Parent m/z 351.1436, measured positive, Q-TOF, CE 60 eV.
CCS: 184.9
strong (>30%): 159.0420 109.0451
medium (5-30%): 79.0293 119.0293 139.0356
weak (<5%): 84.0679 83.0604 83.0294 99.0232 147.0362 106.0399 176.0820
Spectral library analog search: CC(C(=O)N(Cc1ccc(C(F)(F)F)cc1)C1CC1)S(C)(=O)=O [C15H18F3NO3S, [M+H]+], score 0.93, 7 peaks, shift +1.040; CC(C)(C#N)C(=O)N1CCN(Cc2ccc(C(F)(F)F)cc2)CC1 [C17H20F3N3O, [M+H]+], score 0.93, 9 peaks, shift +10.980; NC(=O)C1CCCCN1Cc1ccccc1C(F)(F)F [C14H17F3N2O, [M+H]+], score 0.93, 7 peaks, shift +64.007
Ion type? [M+H]+
Candidate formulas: C9H24FN4O7P (-1.0 ppm), C12H23FN6OS2 (+1.3 ppm), C17H17F3N4O (+2.5 ppm), C12H26ClF2N2O3P (+7.3 ppm); 72 CHNOPSFCl formulas within 10 ppm
So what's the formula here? C17H17F3N4O
Assign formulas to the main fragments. 159.0420 C8H6F3+, 109.0451 C7H6F+, 79.0293 C4H3N2+
Unsaturation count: 10
Enter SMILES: O=C(c1cnccn1)N1CCN(Cc2ccc(C(F)(F)F)cc2)CC1
Record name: 2-(4-{[4-(trifluoromethyl)phenyl]methyl}piperazine-1-carbonyl)pyrazine
